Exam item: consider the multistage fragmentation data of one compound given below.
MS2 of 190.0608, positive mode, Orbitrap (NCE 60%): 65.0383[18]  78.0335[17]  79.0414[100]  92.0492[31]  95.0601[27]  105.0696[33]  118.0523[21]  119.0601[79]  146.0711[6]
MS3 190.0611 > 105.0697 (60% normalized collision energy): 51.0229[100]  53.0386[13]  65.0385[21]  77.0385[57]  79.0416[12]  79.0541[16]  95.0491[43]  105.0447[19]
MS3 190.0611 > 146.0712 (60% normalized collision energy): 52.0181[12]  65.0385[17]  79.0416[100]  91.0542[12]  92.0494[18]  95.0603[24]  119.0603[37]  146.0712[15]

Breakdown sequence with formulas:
C9H8N3O2+ -(CO2)-> C8H8N3+
adduct: [M+H]+
formula: C9H7N3O2
smiles: O=C(O)c1ccn(-c2ccncc2)n1
